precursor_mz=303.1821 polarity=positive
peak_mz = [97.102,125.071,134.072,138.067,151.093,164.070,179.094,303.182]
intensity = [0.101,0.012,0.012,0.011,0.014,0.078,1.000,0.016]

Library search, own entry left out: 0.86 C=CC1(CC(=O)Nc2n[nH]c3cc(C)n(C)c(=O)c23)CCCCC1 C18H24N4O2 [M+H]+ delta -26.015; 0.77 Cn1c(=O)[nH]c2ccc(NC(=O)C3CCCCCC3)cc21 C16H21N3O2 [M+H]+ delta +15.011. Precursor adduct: [M+H]+. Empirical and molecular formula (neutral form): C16H22N4O2. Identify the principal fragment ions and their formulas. 179.094 C8H11N4O+, 97.102 C7H13+. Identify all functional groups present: amide; pyridine; pyrazole. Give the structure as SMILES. n1[nH]c2cc(C)n(C)c(=O)c2c1NC(=O)C(C)C1CCCC1. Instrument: Bruker timsTOF Pro 2. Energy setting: 20/40/60 eV combined. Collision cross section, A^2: 175.0.
